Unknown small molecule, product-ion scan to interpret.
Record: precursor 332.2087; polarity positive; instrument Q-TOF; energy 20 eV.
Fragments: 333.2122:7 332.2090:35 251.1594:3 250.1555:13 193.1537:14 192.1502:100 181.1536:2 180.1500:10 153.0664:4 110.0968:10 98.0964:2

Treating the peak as [M+H]+ leaves a neutral of 332.2087 - 1.0073 = 331.2014 Da.
Of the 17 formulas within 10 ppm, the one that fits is C17H25N5O2 (+1.8 ppm, RDBE 8).
So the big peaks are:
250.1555 C13H20N3O2+, loss of C4H6N2
192.1502 C11H18N3+, loss of C6H8N2O2
180.1500 C10H18N3+, loss of C7H8N2O2
153.0664 C7H9N2O2+, loss of C10H17N3
110.0968 C7H12N+, loss of C10H14N4O2
Fragment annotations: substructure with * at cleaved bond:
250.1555 *CC1CCCCN1CCC(=O)Nc1cc(C)on1
192.1502 *CN1CCCCC1Cn1cc(C)cn1
180.1500 *N1CCCCC1Cn1cc(C)cn1
153.0664 *CCC(=O)Nc1cc(C)on1
The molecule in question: N-(5-methyl-1,2-oxazol-3-yl)-3-{2-[(4-methyl-1H-pyrazol-1-yl)methyl]piperidin-1-yl}propanamide (C17H25N5O2), SMILES Cc1cnn(CC2CCCCN2CCC(=O)Nc2cc(C)on2)c1.
